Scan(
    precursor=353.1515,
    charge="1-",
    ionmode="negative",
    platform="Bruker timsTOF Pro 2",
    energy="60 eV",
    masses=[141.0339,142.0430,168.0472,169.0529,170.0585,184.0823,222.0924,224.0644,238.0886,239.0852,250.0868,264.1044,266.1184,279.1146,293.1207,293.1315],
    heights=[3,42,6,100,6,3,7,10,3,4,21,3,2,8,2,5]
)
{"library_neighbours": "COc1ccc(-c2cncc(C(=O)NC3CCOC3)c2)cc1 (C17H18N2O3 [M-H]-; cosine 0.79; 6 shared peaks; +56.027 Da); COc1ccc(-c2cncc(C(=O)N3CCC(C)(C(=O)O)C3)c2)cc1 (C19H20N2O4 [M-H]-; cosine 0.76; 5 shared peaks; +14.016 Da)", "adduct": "[M-H]-", "formula": "C20H22N2O4", "rdbe": "11", "smiles": "COc1ccc(-c2cncc(C(=O)N3CCC(C(=O)O)CC3C)c2)cc1", "name": "rac-(2R,4R)-1-[5-(4-methoxyphenyl)pyridine-3-carbonyl]-2-methylpiperidine-4-carboxylic acid"}
